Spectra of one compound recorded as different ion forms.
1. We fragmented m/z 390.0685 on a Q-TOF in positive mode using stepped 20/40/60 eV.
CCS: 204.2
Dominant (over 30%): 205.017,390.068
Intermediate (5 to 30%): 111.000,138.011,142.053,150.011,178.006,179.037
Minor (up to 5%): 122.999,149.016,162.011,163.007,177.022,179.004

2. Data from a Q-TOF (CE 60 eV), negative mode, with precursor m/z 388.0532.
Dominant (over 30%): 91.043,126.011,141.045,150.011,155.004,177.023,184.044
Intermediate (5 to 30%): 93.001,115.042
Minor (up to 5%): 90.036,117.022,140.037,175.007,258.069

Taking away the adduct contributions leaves 389.0612 from 390.0685 as [M+H]+, 389.0605 from 388.0532 as [M-H]-.
Formula	C18H16ClN3O3S
Fragments	from the [M-H]- precursor, 184.044 C8H10NO2S-, 177.023 C9H6ClN2-, 141.045 C9H5N2-, 93.001 C2H5O2S-, 91.043 C6H5N-
Smiles	CCS(=O)(=O)c1cccc(NC(=O)c2cnn(-c3cccc(Cl)c3)c2)c1
